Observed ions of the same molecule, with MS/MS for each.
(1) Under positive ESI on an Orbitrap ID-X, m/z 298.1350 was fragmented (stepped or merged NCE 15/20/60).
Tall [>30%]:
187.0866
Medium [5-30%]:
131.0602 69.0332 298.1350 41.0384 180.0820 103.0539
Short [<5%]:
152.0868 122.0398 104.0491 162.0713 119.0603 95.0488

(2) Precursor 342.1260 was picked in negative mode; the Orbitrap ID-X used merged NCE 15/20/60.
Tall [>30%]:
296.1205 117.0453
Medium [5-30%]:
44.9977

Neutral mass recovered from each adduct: 297.1277 from 298.1350 as [M+H]+, 297.1278 from 342.1260 as [M+HCOO]-.
{"formula": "C17H16FN3O", "fragments": "from the [M+HCOO]- precursor, 296.1205 C17H15FN3O-; 117.0453 C7H5N2-", "smiles": "c1cc(NC(=O)C(C)Cn2ncc3ccccc32)ccc1F"}
